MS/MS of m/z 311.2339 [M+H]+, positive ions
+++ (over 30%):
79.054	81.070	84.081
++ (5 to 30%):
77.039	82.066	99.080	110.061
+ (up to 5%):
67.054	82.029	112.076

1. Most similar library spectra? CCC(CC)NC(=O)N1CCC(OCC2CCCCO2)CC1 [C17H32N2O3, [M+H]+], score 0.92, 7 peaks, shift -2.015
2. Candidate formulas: C17H30N2O3 (+3.2 ppm), C15H32F2N2S (+3.9 ppm), C15H27FN6 (-4.8 ppm), C10H27FN8O2 (+8.1 ppm), C12H28F2N6O (-8.5 ppm); 12 CHNOPSFCl formulas within 10 ppm
3. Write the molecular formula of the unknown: C17H30N2O3
4. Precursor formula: C17H31N2O3+
5. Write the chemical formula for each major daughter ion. 110.061 C6H8NO+; 84.081 C5H10N+; 82.066 C5H8N+; 81.070 C6H9+; 79.054 C6H7+
6. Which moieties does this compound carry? urea, piperidine
7. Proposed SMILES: O=C(NCCC1CC1)N1CCC(OCC2CCCCO2)CC1
8. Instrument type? Bruker timsTOF Pro 2
9. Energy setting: 60 eV
10. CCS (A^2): 172.8
